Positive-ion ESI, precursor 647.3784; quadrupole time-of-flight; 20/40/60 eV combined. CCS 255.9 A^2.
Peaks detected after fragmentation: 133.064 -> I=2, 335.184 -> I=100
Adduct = [2M+Na]+
Formula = C18H24N4O
Fragments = 335.184 C18H24N4NaO+
Groups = amide, nitrile, pyridine, piperidine
Smiles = CC1CCCN(c2cc(C(=O)NC3CCC(C#N)C3)ccn2)C1
Name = rac-N-[(1R,3S)-3-cyanocyclopentyl]-2-(3-methylpiperidin-1-yl)pyridine-4-carboxamide
